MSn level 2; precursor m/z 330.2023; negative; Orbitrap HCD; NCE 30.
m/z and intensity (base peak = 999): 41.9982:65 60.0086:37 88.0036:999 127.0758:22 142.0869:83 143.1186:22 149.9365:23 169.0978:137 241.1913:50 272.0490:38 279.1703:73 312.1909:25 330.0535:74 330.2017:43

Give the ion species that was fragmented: [M-H]-. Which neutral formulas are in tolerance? C15H29N3O5 (-3.5 ppm), C11H25F4N7 (-3.6 ppm), C13H28F3N3O3 (+3.9 ppm); 8 CHNOPSFCl formulas within 5 ppm. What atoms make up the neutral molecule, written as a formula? C15H29N3O5. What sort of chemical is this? Organooxygen compounds / Alcohols and polyols. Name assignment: Marimastat. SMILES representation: CNC(=O)C(NC(=O)C(CC(C)C)C(O)C(=O)NO)C(C)(C)C.
